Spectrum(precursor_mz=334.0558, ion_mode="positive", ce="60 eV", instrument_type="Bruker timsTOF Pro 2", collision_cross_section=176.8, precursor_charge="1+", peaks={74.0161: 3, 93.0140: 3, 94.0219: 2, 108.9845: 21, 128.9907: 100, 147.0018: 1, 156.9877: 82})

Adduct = [M+H]+
Formula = C16H10ClF2N3O
Fragments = 128.9907 C6H3ClF+; 108.9845 C6H2Cl+
Rdbe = 12
Smiles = O=C(Nc1cnn(-c2ccccc2F)c1)c1cc(Cl)ccc1F
